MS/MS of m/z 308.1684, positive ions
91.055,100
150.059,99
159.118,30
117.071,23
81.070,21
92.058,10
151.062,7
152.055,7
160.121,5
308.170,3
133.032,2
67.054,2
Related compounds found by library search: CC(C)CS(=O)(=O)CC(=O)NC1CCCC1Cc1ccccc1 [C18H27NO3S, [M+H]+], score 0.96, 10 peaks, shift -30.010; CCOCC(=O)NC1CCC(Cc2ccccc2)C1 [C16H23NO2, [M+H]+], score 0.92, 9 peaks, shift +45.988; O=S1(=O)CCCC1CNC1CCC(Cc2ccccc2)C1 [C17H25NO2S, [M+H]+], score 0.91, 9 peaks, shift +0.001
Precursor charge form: [M+H]+
Neutral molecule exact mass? 307.1606
Candidate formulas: C17H25NO2S (+1.7 ppm), C12H20F3N5O (-2.8 ppm), C14H23F2NO4 (+5.2 ppm); 17 CHNOPSFCl formulas within 10 ppm
Elemental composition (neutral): C17H25NO2S
What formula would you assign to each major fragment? 159.118 C12H15+, 150.059 C5H12NO2S+, 91.055 C7H7+
Structurally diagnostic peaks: 91.055 = benzyl/tropylium
Structure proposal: O=S1(=O)CCCC1CNC(CC1CCC1)c1ccccc1
Name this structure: 2-{[(2-cyclobutyl-1-phenylethyl)amino]methyl}-1lambda6-thiolane-1,1-dione
Which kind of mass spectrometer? Bruker timsTOF Pro 2
Which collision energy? 20 eV
Collision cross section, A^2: 174.7
